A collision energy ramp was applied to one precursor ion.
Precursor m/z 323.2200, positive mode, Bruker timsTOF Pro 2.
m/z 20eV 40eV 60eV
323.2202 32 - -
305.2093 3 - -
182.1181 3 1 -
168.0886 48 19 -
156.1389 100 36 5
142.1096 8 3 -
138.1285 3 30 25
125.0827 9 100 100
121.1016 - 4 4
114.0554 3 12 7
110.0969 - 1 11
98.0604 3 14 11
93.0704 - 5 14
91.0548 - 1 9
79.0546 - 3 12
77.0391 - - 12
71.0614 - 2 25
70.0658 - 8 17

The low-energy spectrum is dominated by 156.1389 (C9H18NO+), the high-energy spectrum by 125.0827 (C5H9N4+).
{"adduct": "[M+H]+", "fragments": "168.0886 C6H10N5O+, 156.1389 C9H18NO+, 138.1285 C9H16N+, 125.0827 C5H9N4+, 110.0969 C7H12N+, 98.0604 C5H8NO+, 93.0704 C7H9+, 79.0546 C6H7+", "formula": "C15H26N6O2", "smiles": "CN(C)c1nnc(CNC(=O)N2CCCC2C2CCCC2O)[nH]1"}
